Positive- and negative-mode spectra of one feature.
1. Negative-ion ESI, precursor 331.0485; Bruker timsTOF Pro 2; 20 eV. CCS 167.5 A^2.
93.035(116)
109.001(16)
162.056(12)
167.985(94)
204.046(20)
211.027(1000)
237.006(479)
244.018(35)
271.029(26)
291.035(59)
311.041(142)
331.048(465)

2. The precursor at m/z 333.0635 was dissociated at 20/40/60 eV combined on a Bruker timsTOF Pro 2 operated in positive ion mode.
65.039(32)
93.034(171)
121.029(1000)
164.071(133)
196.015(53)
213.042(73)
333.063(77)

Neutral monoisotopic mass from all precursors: 332.0558 from 331.0485 as [M-H]-, 332.0562 from 333.0635 as [M+H]+.
1. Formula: C12H11F3N4O2S
2. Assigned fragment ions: from the [M+H]+ precursor, 213.042 C5H8F3N4S+; 196.015 C5H5F3N3S+; 164.071 C9H10NO2+; 121.029 C7H5O2+; 93.034 C6H5O+
3. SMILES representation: O=C(NCCNc1nnc(C(F)(F)F)s1)c1ccc(O)cc1
